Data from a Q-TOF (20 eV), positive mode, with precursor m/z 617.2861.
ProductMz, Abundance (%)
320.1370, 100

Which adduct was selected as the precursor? [2M+Na]+. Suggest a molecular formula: C17H19N3O2. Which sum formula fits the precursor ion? C34H38N6NaO4+. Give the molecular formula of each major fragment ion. 320.1370 C17H19N3NaO2+.
